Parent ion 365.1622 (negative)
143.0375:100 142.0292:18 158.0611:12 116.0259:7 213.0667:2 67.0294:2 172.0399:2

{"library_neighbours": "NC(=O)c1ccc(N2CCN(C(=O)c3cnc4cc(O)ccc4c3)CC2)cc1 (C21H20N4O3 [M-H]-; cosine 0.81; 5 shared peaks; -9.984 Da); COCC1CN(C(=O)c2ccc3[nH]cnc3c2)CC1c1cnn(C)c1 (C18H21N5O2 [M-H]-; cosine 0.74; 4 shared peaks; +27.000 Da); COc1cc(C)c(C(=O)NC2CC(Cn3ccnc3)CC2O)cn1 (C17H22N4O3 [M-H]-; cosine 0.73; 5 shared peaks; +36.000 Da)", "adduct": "[M-H]-", "neutral_mass": "366.1692", "candidate_formulas": "C13H27F4N2O3P (-0.2 ppm), C20H22N4O3 (+0.8 ppm), C14H23N8O2P (+3.6 ppm), C15H28FN2O5P (-6.9 ppm); 65 CHNOPSFCl formulas within 10 ppm", "formula": "C20H22N4O3", "fragments": "158.0611 C10H8NO-, 142.0292 C9H4NO-", "smiles": "COc1ccc2c(C(=O)NC3CC(Cn4cccn4)CC3O)ccnc2c1", "instrument": "Bruker timsTOF Pro 2", "collision_energy": "60 eV", "ccs": "194.1"}
